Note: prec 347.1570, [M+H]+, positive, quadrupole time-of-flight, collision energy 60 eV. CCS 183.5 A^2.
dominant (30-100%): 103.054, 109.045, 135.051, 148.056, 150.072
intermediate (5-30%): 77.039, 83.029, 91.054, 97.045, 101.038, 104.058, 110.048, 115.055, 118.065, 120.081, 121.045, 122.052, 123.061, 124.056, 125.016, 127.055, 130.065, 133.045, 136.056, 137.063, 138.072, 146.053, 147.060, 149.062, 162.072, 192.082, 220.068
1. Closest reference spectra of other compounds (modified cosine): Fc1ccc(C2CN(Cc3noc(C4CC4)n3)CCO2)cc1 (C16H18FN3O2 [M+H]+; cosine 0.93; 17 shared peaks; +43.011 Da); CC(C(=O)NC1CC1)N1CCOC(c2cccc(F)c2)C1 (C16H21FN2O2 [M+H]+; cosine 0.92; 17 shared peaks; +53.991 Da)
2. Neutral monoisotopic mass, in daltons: 346.1493
3. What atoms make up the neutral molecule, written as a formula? C19H20F2N2O2
4. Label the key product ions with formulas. 123.061 C8H8F+, 109.045 C7H6F+, 103.054 C8H7+
5. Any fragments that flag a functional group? 109.045 = fluorobenzyl, 77.039 = phenyl
6. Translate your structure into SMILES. NC(=O)C(Cc1ccc(F)cc1)N1CCOC(c2cccc(F)c2)C1
7. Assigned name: 3-(4-fluorophenyl)-2-[2-(3-fluorophenyl)morpholin-4-yl]propanamide
